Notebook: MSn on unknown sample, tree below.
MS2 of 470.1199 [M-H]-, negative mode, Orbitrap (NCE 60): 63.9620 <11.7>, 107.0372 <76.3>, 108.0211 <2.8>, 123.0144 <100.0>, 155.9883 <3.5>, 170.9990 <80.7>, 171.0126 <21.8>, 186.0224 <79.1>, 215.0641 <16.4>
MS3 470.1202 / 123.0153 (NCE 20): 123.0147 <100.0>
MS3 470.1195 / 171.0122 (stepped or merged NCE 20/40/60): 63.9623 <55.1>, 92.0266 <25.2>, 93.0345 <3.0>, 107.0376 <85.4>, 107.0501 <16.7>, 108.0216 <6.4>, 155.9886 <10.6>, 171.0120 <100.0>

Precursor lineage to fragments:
C23H24N3O4S2-, minus C17H19N2O4S gives C6H5NS-
C23H24N3O4S2-, minus C16H17N3OS gives C7H7O3S-
1. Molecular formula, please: C23H25N3O4S2
2. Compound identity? BI-6C9
3. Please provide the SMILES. COc1ccc(S(=O)(=O)NCCCC(=O)Nc2ccc(Sc3ccc(N)cc3)cc2)cc1
